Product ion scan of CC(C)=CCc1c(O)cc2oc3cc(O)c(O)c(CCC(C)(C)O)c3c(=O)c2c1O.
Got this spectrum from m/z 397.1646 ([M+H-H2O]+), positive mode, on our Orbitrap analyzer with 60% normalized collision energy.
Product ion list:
{"peak_mz": [229.0499, 257.0444, 285.0395, 286.0471, 294.0526, 308.0679, 323.0907, 341.1006],
 "I": [6.3, 100.0, 94.9, 5.6, 3.9, 4.1, 2.5, 3.7],
 "label": ["C13H9O4+", "C14H9O5+", "C15H9O6+", "C15H10O6+", "C17H10O5+", "C18H12O5+", "C19H15O5+", "C19H17O6+"]}
